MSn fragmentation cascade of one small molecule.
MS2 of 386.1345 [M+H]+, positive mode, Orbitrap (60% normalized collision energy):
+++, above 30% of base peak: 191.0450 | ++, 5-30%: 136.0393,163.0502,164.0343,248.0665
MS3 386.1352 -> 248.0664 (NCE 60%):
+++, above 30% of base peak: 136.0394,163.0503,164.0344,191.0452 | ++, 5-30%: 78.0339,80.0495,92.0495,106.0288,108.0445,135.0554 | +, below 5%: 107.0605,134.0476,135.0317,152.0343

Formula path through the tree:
C19H20N3O6+ -(C8H10O2)-> C11H10N3O4+
Anyone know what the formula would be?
C19H19N3O6
Structure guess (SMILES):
COc1cccc(C2C3=C(COC3=O)Nc3c2c(=O)n(C)c(=O)n3C)c1OC
